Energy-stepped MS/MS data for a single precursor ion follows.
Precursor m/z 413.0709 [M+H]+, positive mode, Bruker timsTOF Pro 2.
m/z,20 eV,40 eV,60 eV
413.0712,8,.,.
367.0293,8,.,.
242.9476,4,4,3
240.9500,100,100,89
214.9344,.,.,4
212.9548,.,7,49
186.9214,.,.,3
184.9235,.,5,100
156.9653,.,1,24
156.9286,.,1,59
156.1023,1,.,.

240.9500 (C9H6BrO3+) is most intense at low collision energy but is overtaken by 184.9235 (C6H2BrO2+) at high collision energy.
Question: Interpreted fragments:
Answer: 240.9500 C9H6BrO3+; 212.9548 C8H6BrO2+; 184.9235 C6H2BrO2+; 156.9653 C6H6Br+; 156.9286 C5H2BrO+
Question: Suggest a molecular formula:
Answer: C17H21BrN2O5
Question: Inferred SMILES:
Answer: C(C)OC(=O)N1CCC(NC(=O)c2cc(Br)c3c(c2)OCCO3)CC1
